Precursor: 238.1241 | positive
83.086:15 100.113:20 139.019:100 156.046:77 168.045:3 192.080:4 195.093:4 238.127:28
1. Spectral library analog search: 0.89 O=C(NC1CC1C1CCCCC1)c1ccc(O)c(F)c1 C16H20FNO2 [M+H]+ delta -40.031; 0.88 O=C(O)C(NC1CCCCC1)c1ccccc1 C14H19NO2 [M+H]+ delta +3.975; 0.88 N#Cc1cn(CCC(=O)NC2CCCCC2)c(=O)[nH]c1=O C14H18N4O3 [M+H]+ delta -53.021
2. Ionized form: [M+H-H2O]+
3. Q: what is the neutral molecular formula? C13H18FNO3
4. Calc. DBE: 5
5. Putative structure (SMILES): CC(C)C(O)CCNC(=O)c1c(O)cccc1F
6. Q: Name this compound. 2-fluoro-6-hydroxy-N-(3-hydroxy-4-methylpentyl)benzamide
7. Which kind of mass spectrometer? Bruker timsTOF Pro 2
8. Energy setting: 20 eV
9. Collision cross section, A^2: 156.8
